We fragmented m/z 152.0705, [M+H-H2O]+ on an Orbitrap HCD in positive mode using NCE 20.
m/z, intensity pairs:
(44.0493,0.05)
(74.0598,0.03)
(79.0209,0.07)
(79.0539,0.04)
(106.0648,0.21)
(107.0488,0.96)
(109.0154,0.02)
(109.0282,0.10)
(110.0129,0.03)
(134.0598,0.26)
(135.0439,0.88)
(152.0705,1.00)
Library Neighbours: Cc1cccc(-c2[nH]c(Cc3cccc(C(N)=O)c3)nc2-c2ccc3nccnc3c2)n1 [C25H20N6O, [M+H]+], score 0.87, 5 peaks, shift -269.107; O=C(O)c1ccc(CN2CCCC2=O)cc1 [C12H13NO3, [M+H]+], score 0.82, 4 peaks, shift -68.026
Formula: C8H11NO3
Fragments: 135.0439 C8H7O2+; 134.0598 C8H8NO+; 109.0282 C6H5O2+; 107.0488 C7H7O+; 106.0648 C7H8N+
Neutral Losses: H3N (ammonia) to 135.0439; H2O (water) to 134.0598
Class: Phenols / Benzenediols
Smiles: NCC(O)c1ccc(O)c(O)c1
Name: norepinephrine
